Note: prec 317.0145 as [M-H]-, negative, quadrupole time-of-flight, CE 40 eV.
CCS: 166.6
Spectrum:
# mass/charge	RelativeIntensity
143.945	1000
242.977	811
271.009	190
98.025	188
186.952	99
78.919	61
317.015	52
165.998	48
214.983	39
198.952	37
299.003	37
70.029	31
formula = C11H15BrN2O4
smiles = CCn1cc(Br)cc1C(=O)NCC(C)(O)C(=O)O
